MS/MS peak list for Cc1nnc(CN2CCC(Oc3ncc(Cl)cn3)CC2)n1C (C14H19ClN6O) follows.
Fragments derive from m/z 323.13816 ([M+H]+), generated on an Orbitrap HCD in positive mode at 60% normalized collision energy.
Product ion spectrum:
(42.03375,83) (44.04939,187) (56.04931,45) (69.06961,47) (81.05705,51) (96.08051,999) (110.07104,376) (115.98956,31) (131.00044,113) (143.00045,227) (183.03181,393) (226.07417,244)
